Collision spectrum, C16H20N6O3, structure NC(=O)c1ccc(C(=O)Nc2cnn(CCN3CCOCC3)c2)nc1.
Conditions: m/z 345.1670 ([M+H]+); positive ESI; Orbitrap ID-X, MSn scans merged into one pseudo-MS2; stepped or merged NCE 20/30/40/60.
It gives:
42.0338 (11, C2H4N+), 70.0649 (21, C4H8N+), 84.0805 (8, C5H10N+), 86.0962 (2, C5H12N+), 114.0911 (100, C6H12NO+), 345.1670 (25, C16H21N6O3+)
